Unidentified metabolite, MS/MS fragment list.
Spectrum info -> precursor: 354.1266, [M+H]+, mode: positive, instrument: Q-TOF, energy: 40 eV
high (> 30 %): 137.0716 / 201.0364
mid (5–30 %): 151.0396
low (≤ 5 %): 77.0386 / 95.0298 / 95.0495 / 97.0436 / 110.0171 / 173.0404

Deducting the [M+H]+ adduct from the precursor gives 354.1266 - 1.0073 = 353.1193 Da.
Candidate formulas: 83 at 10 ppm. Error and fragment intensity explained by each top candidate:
C9H17F2N9O2S -0.2 ppm, 100%
C13H18F3N3O5 -1.5 ppm, 100%
C16H17F2N3O4 +1.7 ppm, 100%
Both C16H17F2N3O4 and C13H18F3N3O5 annotate the same product ions, yet the formula is C16H17F2N3O4 (+1.7 ppm, RDBE 9).
Major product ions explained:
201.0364 C9H7F2O3+, loss of C7H11N3O
173.0404 C8H7F2O2+, loss of C8H11N3O2
It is 3-(difluoromethoxy)-4-methoxy-N-({5H,6H,7H-pyrazolo[3,2-b][1,3]oxazin-2-yl}methyl)benzamide, C16H17F2N3O4; SMILES string COc1ccc(C(=O)NCc2cc3n(n2)CCCO3)cc1OC(F)F.
